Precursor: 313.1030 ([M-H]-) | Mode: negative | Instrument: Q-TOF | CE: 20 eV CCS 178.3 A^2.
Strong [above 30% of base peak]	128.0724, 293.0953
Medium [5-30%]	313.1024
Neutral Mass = 314.1100
Formula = C14H19FN2O3S
Neutral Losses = FH (hydrogen fluoride) to 293.0953
Smiles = CC(=O)Nc1cc(S(=O)(=O)NC2CCCC2C)ccc1F
